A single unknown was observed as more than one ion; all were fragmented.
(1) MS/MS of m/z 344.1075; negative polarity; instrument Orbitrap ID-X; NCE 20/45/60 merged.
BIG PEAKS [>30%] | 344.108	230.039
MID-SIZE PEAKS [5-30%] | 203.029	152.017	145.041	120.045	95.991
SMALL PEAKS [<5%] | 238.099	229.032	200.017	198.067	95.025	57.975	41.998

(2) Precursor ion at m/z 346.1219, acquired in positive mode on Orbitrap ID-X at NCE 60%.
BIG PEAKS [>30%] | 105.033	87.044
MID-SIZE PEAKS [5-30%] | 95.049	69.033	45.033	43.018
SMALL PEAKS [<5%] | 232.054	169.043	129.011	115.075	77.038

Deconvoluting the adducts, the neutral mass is 345.1148 from 344.1075 as [M-H]-, 345.1146 from 346.1219 as [M+H]+.
formula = C17H19N3O3S
fragments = from the [M-H]- precursor, 230.039 C11H8N3OS-; 198.067 C11H8N3O-; 120.045 C7H6NO-; 95.991 C4H2NS-; 41.998 CNO-
smiles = O(CC)C(=O)CCCSc1ccc(NC(=O)c2ccccc2)nn1
